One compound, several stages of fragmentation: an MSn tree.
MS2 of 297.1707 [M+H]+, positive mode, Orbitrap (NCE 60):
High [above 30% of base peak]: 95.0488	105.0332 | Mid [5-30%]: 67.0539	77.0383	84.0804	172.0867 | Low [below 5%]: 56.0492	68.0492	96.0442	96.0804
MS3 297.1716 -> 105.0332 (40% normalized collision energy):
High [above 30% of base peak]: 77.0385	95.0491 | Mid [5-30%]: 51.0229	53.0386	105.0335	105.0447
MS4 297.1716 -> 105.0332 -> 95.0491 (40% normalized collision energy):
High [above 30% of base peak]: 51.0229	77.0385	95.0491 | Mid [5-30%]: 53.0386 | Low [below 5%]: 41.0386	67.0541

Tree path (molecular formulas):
C17H21N4O+ -(C10H16N4)-> C7H5O+
Formula: C17H20N4O
Smiles: c1(C2CC2)cn(CC2CCN(C(=O)c3ccccc3)C2)nn1
